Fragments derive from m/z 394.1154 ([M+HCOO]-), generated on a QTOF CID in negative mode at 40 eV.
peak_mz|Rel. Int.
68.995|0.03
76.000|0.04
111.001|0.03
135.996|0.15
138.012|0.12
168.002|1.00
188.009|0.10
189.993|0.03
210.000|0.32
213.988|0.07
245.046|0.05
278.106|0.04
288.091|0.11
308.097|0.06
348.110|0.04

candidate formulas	C16H17F2N5S (-0.2 ppm), C15H19ClF3N3O (+0.9 ppm), C17H23Cl2F2N (-1.0 ppm), C10H26Cl2N5O2P (-8.4 ppm); 79 CHNOPSFCl formulas within 10 ppm
formula	C15H19ClF3N3O
precursor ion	C16H20ClF3N3O3-
fragments	348.110 C15H18ClF3N3O-, 308.097 C15H16ClFN3O-, 288.091 C15H15ClN3O-, 278.106 C14H17ClN3O-, 213.988 C9H3ClF2NO-, 188.009 C8H5ClF2N-, 168.002 C8H4ClFN-, 138.012 C7H5ClN-
smiles	CN1CCC(NC(=O)NC(c2ccc(Cl)cc2)C(F)(F)F)CC1
name	1-[1-(4-chlorophenyl)-2,2,2-trifluoroethyl]-3-(1-methylpiperidin-4-yl)urea
